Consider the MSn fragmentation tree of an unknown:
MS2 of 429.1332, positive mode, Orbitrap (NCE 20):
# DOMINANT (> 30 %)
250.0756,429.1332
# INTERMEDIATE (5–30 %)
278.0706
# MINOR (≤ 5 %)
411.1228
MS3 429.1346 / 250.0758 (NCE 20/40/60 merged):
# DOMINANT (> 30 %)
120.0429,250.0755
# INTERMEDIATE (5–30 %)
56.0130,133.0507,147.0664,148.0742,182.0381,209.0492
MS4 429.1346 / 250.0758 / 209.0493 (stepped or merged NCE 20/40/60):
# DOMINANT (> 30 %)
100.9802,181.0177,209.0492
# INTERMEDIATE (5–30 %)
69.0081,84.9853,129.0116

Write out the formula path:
C19H21N6O4S+, minus C9H9NO3 gives C10H12N5OS+, minus C2H3N gives C8H9N4OS+
1. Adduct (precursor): [M+H]+
2. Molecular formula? C19H20N6O4S
3. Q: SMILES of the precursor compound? O=C(Cn1nc2c(N3CCSCC3)nccn2c1=O)Nc1ccc2c(c1)OCCO2
